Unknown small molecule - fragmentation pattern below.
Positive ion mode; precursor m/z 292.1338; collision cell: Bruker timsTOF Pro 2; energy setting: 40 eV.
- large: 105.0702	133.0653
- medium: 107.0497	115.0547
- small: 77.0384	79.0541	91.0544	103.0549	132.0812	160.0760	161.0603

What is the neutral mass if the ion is [M+H]+? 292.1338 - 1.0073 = 291.1265 Da.
24 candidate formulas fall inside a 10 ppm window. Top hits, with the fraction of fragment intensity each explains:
C16H18FNO3 -1.9 ppm, 99%
C19H17NO2 +2.0 ppm, 99%
C12H14FN7O +7.3 ppm, 98%
C16H21NO2S -9.5 ppm, 99%
Tied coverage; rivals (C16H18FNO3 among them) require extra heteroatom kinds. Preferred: C19H17NO2, +2.0 ppm, RDBE 12.
Taking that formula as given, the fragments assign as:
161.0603 C10H9O2+, loss of C9H9N
133.0653 C9H9O+, loss of C10H9NO
115.0547 C9H7+, loss of C10H11NO2
107.0497 C7H7O+, loss of C12H11NO
105.0702 C8H9+, loss of C11H9NO2
These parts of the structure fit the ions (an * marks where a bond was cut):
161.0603 *C(=O)C1COc2ccccc2C1
133.0653 *C1COc2ccccc2C1
115.0547 *CC#Cc1ccccc1
Assigned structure O=C(NCC#Cc1ccccc1)C1COc2ccccc2C1; molecular formula C19H17NO2.
